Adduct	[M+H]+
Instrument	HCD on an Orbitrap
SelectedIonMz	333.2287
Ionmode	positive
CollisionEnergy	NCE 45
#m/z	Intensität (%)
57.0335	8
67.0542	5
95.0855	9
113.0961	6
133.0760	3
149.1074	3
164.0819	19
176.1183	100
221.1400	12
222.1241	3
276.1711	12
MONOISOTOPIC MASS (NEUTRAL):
332.2212
Which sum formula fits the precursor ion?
C18H29N4O2+
Elemental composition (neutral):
C18H28N4O2
Best-matching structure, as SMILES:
CN1CCN(c2cccc(C(=O)NCC3(C)CCCCO3)n2)CC1
